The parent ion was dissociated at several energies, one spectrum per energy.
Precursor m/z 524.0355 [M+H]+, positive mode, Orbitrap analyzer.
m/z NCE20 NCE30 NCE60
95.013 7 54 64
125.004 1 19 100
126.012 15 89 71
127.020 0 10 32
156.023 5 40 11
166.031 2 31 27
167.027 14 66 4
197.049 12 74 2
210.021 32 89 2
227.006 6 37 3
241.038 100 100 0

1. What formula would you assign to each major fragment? 227.006 C7H7N4OS2+, 210.021 C7H6N4O2S+, 197.049 C7H9N4OS+, 167.027 C7H7N2OS+, 166.031 C6H6N4S+, 156.023 C5H6N3OS+, 127.020 C4H5N3S+, 126.012 C4H4N3S+
2. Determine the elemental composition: C19H17N5O7S3
3. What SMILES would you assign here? CON=C(C(=O)NC1C(=O)N2C(C(=O)O)=C(CSC(=O)c3ccco3)CSC12)c1csc(N)n1
4. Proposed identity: Ceftiofur
